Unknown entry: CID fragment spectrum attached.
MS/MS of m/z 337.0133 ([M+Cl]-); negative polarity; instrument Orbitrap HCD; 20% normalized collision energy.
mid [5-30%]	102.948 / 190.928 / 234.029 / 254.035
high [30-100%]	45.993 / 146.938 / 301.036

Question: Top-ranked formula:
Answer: C8H7F5N4O3
Question: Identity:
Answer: EF-5
Question: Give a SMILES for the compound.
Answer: O=C(Cn1ccnc1[N+](=O)[O-])NCC(F)(F)C(F)(F)F
